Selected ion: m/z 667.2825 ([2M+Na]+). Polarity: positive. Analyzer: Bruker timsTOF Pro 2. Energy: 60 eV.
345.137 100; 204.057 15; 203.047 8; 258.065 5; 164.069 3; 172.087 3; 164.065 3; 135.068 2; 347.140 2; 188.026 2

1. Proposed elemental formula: C15H22N4O2S
2. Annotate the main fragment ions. 204.057 C8H11N3NaS+
3. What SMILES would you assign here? C1CC1n1c(SC(C)C(=O)N2CCOCC2)nnc1C1CC1
4. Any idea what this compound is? 2-[(4,5-dicyclopropyl-4H-1,2,4-triazol-3-yl)sulfanyl]-1-(morpholin-4-yl)propan-1-one
